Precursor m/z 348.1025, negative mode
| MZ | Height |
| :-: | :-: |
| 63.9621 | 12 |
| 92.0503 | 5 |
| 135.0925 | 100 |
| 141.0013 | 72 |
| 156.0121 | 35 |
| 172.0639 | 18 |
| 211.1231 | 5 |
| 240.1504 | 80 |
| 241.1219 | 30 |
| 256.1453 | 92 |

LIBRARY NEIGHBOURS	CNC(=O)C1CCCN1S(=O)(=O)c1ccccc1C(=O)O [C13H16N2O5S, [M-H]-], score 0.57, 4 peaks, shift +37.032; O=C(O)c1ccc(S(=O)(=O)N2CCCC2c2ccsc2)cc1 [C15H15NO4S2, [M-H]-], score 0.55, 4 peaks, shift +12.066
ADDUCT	[M-H]-
FORMULA	C16H19N3O4S
PRECURSOR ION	C16H18N3O4S-
GROUPS	carboxylic acid, sulfonamide, benzene ring, piperidine, imidazole
SMILES	Cc1[nH]c(C2CCN(S(=O)(=O)c3ccccc3)CC2)nc1C(=O)O
INSTRUMENT	Orbitrap ID-X
COLLISION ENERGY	NCE 45%
